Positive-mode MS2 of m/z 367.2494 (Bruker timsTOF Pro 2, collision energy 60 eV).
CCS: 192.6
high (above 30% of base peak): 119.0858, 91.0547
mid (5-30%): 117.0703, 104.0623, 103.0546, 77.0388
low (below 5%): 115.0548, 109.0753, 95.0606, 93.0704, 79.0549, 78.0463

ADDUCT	[M+H]+
NEUTRAL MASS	366.2420
FORMULA	C22H30N4O
RDBE	10
SMILES	Cc1ccc(CN2CC(CNC(=O)C3CC3)C(c3cncn3C)C2)c(C)c1
